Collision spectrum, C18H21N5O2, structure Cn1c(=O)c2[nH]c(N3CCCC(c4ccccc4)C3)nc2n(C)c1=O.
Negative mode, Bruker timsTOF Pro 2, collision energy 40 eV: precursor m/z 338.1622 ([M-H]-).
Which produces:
m/z 179.0471 -> 15 / 193.0606 -> 54 / 194.0684 -> 79 / 206.0686 -> 100 / 218.0686 -> 24 / 281.1410 -> 18 / 323.1399 -> 38 / 338.1638 -> 68
Ion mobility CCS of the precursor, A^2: 188.3
